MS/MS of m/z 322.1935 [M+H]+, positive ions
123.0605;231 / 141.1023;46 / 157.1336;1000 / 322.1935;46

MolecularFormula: C17H24FN3O2. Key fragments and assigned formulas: 157.1336 C8H17N2O+; 141.1023 C7H13N2O+; 123.0605 C8H8F+. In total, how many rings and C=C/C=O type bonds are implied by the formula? 7. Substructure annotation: amide; urea; benzene ring; pyrrolidine; aryl fluoride. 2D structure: CC(=O)N1CCC(CN(C)C(=O)NCc2ccc(F)c(C)c2)C1. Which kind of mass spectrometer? Orbitrap ID-X. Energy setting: NCE 20.
